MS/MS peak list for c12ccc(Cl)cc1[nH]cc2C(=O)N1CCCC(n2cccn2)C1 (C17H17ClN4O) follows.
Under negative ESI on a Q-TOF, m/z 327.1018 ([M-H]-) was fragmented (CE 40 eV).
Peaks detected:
67.0305 356
149.0036 178
150.0112 81
150.1030 69
175.9929 29
176.9994 217
205.0186 212
231.0333 158
259.0651 999
327.1032 558
Collision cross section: 178.2
